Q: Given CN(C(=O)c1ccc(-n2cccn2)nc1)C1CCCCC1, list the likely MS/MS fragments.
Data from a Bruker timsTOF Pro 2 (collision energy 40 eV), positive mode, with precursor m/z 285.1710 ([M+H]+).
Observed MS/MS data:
Major, above 30% of base peak: 203.0937; 172.0512; 174.0669
Moderate, 5-30%: 144.0564; 135.0559; 112.1128; 118.0660; 146.0720
